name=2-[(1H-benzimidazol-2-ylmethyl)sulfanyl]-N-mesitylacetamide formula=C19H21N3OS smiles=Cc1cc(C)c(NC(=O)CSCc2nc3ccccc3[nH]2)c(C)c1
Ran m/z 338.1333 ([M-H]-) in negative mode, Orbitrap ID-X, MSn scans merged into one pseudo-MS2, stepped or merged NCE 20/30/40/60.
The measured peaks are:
- dominant [30-100%]: 117.046 / 161.018
- intermediate [5-30%]: 41.014 / 57.976 / 72.975 / 131.061 / 134.007 / 141.046 / 143.061 / 207.072 / 208.080 / 304.145
- minor [0-5%]: 60.975 / 71.967 / 134.097 / 142.054 / 170.048 / 206.064 / 338.133
